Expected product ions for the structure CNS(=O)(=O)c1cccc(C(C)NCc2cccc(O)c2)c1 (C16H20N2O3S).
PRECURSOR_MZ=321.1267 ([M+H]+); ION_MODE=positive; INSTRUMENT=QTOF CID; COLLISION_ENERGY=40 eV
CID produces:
strong (>30%): 103.054 [C8H7+] 105.070 [C8H9+] 107.049 [C7H7O+]
medium (5-30%): 77.039 [C6H5+] 79.055 [C6H7+] 93.996 [CH4NO2S+] 134.097 [C9H12N+] 169.032 [C8H9O2S+] 198.059 [C9H12NO2S+]
weak (<5%): 119.073 [C8H9N+] 121.065 [C8H9O+] 167.017 [C8H7O2S+]
